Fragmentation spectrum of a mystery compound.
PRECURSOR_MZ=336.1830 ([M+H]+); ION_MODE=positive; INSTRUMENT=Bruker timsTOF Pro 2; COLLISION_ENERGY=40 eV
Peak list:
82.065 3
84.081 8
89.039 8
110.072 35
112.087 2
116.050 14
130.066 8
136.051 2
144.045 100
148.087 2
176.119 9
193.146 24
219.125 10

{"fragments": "219.125 C11H15N4O+; 193.146 C10H17N4+; 144.045 C9H6NO+; 116.050 C8H6N+; 110.072 C5H8N3+", "formula": "C19H21N5O", "groups": "amide, aniline nitrogen, benzene ring, indole, piperidine", "smiles": "Cc1ccc(NC2CCN(C(=O)c3cc4ccccc4[nH]3)CC2)nn1"}
